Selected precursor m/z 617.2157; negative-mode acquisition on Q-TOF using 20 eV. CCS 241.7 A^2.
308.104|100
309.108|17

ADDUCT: [2M-H]-
NEUTRAL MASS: 309.1113
FORMULA: C17H15N3O3
FRAGMENTS: 308.104 C17H14N3O3-
